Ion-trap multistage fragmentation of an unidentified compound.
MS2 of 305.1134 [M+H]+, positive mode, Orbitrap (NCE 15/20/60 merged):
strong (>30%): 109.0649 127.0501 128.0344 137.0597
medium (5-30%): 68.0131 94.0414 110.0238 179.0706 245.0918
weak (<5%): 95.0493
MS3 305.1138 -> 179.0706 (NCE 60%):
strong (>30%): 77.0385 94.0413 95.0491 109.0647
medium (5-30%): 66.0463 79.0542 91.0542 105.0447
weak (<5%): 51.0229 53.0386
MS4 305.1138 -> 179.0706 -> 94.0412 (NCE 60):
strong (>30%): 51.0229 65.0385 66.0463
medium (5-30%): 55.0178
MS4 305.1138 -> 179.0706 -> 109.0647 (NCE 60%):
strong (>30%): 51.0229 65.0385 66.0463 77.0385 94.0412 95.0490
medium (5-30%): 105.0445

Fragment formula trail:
C15H17N2O5+ -(C5H6N2O2)-> C10H11O3+ -(C4H5O2)-> C6H6O+
C15H17N2O5+ -(C5H6N2O2)-> C10H11O3+ -(C3H2O2)-> C7H9O+
FORMULA	C15H16N2O5
SMILES	COc1cccc(C(CC(=O)O)NC(=O)c2ncoc2C)c1
